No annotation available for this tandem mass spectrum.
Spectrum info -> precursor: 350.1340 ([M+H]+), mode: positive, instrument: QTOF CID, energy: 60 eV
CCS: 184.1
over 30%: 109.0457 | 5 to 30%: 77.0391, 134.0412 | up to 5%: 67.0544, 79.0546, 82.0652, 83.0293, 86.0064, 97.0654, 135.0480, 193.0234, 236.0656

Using [M+H]+, the arithmetic 350.1340 - 1.0073 gives 349.1267 Da for M.
Against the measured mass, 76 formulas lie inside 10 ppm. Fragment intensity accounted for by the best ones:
C17H20FN3O2S +2.0 ppm, 100%
C16H22ClF2NO3 +3.1 ppm, 100%
C15H22F2NO4P +3.6 ppm, 100%
Coverage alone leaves C17H20FN3O2S and C16H22ClF2NO3 tied. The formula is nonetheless C17H20FN3O2S (+2.0 ppm, RDBE 9).
Top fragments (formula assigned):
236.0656 C11H11FN3S+, loss of C6H10O2
109.0457 C7H6F+, loss of C10H15N3O2S; fluorobenzyl
97.0654 C6H9O+, loss of C11H12FN3OS
79.0546 C6H7+, loss of C11H14FN3O2S
77.0391 C6H5+, loss of C11H16FN3O2S; phenyl
Verdict: 4-{5-[(4-fluorophenyl)methyl]-1,3,4-thiadiazol-2-yl}-1,9-dioxa-4-azaspiro[5.5]undecane, formula C17H20FN3O2S, SMILES Fc1ccc(Cc2nnc(N3CCOC4(CCOCC4)C3)s2)cc1.
Similar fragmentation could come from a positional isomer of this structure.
